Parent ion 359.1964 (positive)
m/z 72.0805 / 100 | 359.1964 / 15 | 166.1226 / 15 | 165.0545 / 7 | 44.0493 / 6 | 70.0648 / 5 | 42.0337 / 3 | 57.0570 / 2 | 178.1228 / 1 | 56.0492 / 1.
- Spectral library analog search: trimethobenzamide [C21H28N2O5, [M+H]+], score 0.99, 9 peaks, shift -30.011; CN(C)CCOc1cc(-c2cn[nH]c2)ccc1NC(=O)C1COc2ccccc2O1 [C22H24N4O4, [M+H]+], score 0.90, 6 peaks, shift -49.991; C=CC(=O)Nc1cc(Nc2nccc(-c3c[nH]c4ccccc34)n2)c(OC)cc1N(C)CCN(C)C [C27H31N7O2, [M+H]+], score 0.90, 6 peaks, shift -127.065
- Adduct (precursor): [M+H]+
- Neutral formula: C20H26N2O4
- Sum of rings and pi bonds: 9
- Report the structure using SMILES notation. CN(C)CCOc1ccc(CNC(=O)c2ccc(OC)c(OC)c2)cc1
- Assigned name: Itopride
- MS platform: Orbitrap ID-X
- CE: stepped or merged NCE 20/30/60
